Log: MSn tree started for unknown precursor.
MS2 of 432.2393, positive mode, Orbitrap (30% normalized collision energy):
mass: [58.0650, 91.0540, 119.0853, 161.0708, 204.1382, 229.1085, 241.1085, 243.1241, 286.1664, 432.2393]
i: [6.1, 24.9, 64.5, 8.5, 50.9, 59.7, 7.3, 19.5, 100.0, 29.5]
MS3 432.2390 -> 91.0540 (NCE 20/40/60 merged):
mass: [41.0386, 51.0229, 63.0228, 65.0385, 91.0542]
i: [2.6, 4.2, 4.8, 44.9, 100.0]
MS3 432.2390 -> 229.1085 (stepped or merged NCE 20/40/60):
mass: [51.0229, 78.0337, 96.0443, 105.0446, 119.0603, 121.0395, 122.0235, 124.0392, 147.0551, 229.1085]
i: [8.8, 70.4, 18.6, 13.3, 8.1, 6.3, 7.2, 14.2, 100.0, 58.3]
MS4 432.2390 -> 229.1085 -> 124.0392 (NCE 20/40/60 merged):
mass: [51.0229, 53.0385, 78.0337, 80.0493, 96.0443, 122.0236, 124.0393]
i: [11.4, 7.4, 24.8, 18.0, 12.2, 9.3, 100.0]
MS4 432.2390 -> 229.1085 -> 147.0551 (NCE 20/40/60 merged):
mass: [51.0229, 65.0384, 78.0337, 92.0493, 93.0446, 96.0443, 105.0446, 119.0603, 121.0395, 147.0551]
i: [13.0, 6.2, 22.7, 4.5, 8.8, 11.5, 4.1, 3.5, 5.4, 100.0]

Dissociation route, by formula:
C25H30N5O2+ -(C18H23N5O2)-> C7H7+
C25H30N5O2+ -(C13H17NO)-> C12H13N4O+
Q: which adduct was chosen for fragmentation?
[M+H]+
Formula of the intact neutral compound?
C25H29N5O2
Which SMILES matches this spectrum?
CCC(C(=O)N1CCCN(c2ncccc2-c2nc(C3CC3)no2)CC1)c1ccccc1
Structure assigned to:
1-{4-[3-(3-CYCLOPROPYL-1,2,4-OXADIAZOL-5-YL)PYRIDIN-2-YL]-1,4-DIAZEPAN-1-YL}-2-PHENYLBUTAN-1-ONE
